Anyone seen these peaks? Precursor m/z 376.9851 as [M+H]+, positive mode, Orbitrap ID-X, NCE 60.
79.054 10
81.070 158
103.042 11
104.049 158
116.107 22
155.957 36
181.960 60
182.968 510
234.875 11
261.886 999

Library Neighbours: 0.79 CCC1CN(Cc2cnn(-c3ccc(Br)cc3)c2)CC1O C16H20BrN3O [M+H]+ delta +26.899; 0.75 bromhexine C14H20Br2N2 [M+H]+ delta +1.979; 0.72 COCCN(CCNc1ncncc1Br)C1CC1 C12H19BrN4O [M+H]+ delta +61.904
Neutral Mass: 375.9786
Formula: C13H18Br2N2O
Class: Benzene and substituted derivatives / Phenylmethylamines
Groups: alcohol; secondary amine; aniline nitrogen; benzene ring; aryl bromide
Smiles: Nc1c(Br)cc(Br)cc1CNC1CCC(O)CC1
